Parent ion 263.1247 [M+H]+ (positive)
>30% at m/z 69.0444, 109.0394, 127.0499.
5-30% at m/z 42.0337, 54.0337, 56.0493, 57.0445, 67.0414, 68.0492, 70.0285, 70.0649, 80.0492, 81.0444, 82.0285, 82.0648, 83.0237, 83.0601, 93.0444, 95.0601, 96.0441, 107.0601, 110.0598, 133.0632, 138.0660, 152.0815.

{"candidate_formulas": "C11H14N6O2 (-1.5 ppm), C16H16F2O (+1.9 ppm), C6H14F4N6O (+3.4 ppm); 7 CHNOPSFCl formulas within 5 ppm", "formula": "C11H14N6O2", "fragments": "138.0660 C6H8N3O+, 109.0394 C5H5N2O+, 83.0601 C4H7N2+, 81.0444 C4H5N2+, 70.0285 C3H4NO+, 69.0444 C3H5N2+, 56.0493 C3H6N+, 42.0337 C2H4N+", "smiles": "COc1ccnc(N2CC(O)(c3cnnn3C)C2)n1", "instrument": "Orbitrap ID-X", "collision_energy": "60% (normalized)"}
